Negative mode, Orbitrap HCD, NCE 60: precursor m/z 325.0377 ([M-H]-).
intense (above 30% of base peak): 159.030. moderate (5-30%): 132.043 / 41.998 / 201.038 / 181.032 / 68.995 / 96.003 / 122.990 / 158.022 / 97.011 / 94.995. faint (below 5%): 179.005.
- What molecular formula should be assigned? C13H9F3N4OS
- Assigned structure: O=C(Cc1cccs1)Nc1cnc2cc(C(F)(F)F)nn2c1
